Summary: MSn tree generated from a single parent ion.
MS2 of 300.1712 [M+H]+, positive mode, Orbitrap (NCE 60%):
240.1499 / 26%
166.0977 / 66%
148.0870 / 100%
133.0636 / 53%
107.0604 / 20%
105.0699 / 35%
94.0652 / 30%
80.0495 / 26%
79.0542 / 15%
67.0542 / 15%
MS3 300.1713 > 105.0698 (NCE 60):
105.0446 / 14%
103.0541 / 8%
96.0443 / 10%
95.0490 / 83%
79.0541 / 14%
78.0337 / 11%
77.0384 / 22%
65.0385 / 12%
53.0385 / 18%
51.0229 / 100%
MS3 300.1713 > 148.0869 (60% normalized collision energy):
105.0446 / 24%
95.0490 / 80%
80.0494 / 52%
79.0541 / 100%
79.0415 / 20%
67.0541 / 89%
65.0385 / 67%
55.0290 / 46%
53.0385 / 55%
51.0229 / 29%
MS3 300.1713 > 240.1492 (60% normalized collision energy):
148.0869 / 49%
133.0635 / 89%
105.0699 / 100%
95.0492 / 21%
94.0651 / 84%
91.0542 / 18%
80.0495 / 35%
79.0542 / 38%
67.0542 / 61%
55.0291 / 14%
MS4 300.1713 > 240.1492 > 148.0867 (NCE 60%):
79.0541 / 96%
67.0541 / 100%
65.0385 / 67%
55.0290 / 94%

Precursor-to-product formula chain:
C17H22N3O2+ -(C9H13N3O2)-> C8H9+
C17H22N3O2+ -(C9H12O2)-> C8H10N3+
C17H22N3O2+ -(C2H4O2)-> C15H18N3+ -(C7H8)-> C8H10N3+
FORMULA	C17H21N3O2
SMILES	COC(=O)C1CCc2nnc(Cc3ccccc3C)n2CC1
